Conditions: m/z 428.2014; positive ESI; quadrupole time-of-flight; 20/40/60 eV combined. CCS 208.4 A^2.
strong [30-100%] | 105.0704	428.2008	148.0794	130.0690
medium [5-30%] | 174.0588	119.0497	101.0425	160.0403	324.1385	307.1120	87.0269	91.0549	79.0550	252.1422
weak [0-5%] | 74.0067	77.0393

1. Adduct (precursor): [M+H]+
2. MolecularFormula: C23H29N3O3S
3. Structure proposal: Cc1ccc(CNC(=O)c2cccc(CNC(=O)N3CCS(=O)CC(C)C3)c2)cc1
4. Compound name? 6-methyl-N-[(3-{[(4-methylphenyl)methyl]carbamoyl}phenyl)methyl]-1-oxo-1lambda4,4-thiazepane-4-carboxamide
